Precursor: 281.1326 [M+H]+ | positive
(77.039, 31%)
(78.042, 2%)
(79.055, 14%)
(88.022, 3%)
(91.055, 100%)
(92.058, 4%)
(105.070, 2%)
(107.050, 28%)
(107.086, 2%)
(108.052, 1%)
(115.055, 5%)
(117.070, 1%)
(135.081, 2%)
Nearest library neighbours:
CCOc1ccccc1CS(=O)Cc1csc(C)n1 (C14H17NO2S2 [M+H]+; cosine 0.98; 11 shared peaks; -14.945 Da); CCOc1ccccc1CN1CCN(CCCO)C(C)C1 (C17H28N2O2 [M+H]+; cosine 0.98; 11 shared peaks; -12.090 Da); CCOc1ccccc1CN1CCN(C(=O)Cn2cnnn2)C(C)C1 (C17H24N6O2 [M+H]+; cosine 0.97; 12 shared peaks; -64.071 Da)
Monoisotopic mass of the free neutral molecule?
280.1245
Formulas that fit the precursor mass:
C14H20N2O2S (+2.8 ppm), C9H21ClN6S (+5.8 ppm), C6H16F4N6O2 (-6.3 ppm); 23 CHNOPSFCl formulas within 10 ppm
What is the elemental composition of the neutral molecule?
C14H20N2O2S
Report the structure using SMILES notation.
CCOc1ccccc1CN(C)C(=O)C1CSCN1
Which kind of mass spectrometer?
Bruker timsTOF Pro 2
Collision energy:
60 eV
Collision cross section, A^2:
163.6
